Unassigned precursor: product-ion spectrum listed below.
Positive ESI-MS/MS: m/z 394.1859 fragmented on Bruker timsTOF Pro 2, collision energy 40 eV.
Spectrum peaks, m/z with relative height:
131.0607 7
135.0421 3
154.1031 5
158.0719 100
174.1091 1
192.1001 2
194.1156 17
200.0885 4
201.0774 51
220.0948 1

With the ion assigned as [M+H]+, the free molecule has mass 394.1859 - 1.0073 = 393.1786.
Formula: C19H22F3N5O, +2.5 ppm, RDBE 10 (one of 83 candidates at 10 ppm).
The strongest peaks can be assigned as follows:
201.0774 C10H9N4O+, loss of C9H14F3N
200.0885 C10H12F2NO+, loss of C9H11FN4
194.1156 C9H15F3N+, loss of C10H8N4O
154.1031 C9H13FN+, loss of C10H10F2N4O
Fragmentation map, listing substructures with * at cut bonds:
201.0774 *C(=O)NCc1ncnn1-c1ccccc1
194.1156 *N1CCC(C(F)(F)F)C2(CCC2)C1
Thus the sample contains N-[(1-phenyl-1H-1,2,4-triazol-5-yl)methyl]-9-(trifluoromethyl)-6-azaspiro[3.5]nonane-6-carboxamide (C19H22F3N5O), drawn as O=C(NCc1ncnn1-c1ccccc1)N1CCC(C(F)(F)F)C2(CCC2)C1.
Can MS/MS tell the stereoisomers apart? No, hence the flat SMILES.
